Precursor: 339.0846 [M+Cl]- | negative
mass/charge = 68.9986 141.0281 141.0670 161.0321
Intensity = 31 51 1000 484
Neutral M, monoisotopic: 304.1147. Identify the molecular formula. C12H15F3N4O2. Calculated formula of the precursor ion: C12H15ClF3N4O2-. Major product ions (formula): 161.0321 C6H4F3N2-; 141.0670 C6H9N2O2-. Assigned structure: N(CC(C)(C)C(N)=O)C(=O)Nc1cc(C(F)(F)F)ccn1. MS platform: Bruker timsTOF Pro 2. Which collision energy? stepped 20/40/60 eV. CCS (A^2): 175.9.
